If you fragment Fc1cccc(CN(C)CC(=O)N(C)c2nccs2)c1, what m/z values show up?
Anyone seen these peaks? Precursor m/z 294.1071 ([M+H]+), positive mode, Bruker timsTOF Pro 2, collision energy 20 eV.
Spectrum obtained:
152.0878	100
155.0279	23
109.0454	13
294.1076	8
127.0332	2
CCS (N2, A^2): 163.8
